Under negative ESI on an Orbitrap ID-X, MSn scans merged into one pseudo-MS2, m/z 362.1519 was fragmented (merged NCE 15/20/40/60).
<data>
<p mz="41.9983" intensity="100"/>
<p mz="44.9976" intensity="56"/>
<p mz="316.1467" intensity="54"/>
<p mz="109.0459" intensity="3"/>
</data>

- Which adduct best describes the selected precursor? [M+HCOO]-
- Possible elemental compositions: C17H20FN3O2 (-0.8 ppm), C20H19N3O (+2.8 ppm), C12H23N5O3S (+4.8 ppm); 16 CHNOPSFCl formulas within 5 ppm
- Elemental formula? C17H20FN3O2
- Informative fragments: 41.9983 = cyanate
- SMILES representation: Cc1noc(C2(NC(=O)Cc3ccc(F)cc3)CCCCC2)n1
